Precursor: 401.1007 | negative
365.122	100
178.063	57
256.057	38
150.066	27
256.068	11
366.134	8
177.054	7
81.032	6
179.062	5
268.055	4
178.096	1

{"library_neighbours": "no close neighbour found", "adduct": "[M+Cl]-", "neutral_mass": "366.1304", "formula": "C17H17F3N4O2", "fragments": "366.134 C17H17F3N4O2-; 365.122 C17H16F3N4O2-; 178.063 C8H8N3O2-; 150.066 C7H8N3O-", "smiles": "Cn1nccc1NC(=O)C1CC(=O)N(Cc2cccc(C(F)(F)F)c2)C1", "instrument": "Bruker timsTOF Pro 2", "collision_energy": "40 eV", "ccs": "191.2"}
